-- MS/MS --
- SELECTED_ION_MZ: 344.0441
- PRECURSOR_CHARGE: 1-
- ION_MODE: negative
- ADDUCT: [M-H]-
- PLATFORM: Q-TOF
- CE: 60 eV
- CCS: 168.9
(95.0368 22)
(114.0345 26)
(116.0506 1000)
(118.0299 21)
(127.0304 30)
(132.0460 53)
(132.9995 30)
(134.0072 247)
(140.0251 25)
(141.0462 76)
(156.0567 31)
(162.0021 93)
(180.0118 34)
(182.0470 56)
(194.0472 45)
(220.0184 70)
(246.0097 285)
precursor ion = C12H9F3N5O2S-
formula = C12H10F3N5O2S
rdbe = 9
groups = nitrile, sulfonamide, benzene ring, trifluoromethyl
smiles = Cc1ccc(C#N)cc1S(=O)(=O)Nc1ncn(CC(F)(F)F)n1
